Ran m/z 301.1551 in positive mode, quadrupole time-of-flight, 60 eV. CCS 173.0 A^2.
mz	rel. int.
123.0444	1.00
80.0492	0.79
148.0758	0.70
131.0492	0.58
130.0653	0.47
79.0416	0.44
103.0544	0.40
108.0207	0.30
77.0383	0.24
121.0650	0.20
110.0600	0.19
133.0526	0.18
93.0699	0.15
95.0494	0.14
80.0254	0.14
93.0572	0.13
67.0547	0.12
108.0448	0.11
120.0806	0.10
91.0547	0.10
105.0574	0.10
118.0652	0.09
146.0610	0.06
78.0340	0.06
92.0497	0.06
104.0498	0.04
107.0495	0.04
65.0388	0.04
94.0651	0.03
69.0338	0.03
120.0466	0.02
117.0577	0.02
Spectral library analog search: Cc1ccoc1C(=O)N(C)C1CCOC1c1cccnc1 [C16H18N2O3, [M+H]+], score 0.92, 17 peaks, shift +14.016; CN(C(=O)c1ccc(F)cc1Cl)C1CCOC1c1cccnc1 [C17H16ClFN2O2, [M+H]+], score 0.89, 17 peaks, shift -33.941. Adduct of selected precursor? [M+H]+. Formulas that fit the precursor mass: C17H20N2O3 (+1.4 ppm), C10H17FN8O2 (+6.6 ppm), C12H26FO5P (-7.9 ppm); 33 CHNOPSFCl formulas within 10 ppm. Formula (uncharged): C17H20N2O3. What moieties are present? amide, pyridine, furan. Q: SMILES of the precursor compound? CCc1occc1C(=O)N(C)C1CCOC1c1cccnc1.
